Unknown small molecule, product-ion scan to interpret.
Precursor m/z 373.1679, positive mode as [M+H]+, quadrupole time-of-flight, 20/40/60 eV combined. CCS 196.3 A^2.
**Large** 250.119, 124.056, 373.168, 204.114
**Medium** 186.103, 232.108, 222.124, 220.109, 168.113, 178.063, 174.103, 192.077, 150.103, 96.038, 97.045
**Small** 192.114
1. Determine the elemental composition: C19H21FN4O3
2. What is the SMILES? O=C(Nc1cc(C2CCOCC2)[nH]n1)C1CC(=O)N(c2ccc(F)cc2)C1
3. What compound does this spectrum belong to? 1-(4-fluorophenyl)-N-[5-(oxan-4-yl)-1H-pyrazol-3-yl]-5-oxopyrrolidine-3-carboxamide
